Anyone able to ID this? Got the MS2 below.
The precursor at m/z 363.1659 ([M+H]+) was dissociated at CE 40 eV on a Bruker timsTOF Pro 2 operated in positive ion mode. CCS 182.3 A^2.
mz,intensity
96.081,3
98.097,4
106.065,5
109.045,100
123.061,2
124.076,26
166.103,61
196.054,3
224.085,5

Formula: C18H23FN4OS
Smiles: CN(CCN1CCCC1C(=O)Nc1nccs1)Cc1ccc(F)cc1
Name: 1-(2-{[(4-fluorophenyl)methyl](methyl)amino}ethyl)-N-(1,3-thiazol-2-yl)pyrrolidine-2-carboxamide
